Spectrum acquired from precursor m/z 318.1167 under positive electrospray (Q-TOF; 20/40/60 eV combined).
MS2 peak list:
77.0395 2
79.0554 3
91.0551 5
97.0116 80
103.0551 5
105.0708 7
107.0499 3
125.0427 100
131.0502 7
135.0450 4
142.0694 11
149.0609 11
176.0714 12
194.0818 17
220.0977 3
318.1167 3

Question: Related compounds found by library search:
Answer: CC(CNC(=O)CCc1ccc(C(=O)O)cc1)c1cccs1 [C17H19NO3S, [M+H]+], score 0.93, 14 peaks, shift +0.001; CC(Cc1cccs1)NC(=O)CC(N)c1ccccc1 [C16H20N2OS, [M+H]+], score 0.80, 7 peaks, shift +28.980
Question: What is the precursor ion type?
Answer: [M+H]+
Question: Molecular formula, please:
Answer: C17H19NO3S
Question: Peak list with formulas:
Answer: 194.0818 C10H12NO3+; 176.0714 C10H10NO2+; 149.0609 C9H9O2+; 142.0694 C7H12NS+; 131.0502 C9H7O+; 125.0427 C7H9S+; 105.0708 C8H9+; 97.0116 C5H5S+
Question: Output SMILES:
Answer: c1(CCC(=O)NC(C)Cc2cccs2)ccc(C(=O)O)cc1
Question: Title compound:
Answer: 4-(2-{[1-(thiophen-2-yl)propan-2-yl]carbamoyl}ethyl)benzoic acid
